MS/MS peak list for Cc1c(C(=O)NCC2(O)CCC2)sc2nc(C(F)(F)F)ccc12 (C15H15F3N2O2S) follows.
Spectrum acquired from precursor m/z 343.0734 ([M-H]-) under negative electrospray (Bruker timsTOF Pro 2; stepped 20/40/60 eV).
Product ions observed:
216.0101 | 999 C9H5F3NS- / 126.0563 | 348 C6H8NO2- / 196.0039 | 256 C9H4F2NS- / 343.0736 | 188 C15H14F3N2O2S-
215.0022 | 135 C9H4F3NS- / 175.9971 | 78 C9H3FNS- / 170.0225 | 59 / 184.0379 | 52
155.9904 | 22 C9H2NS-
Collision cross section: 176.6
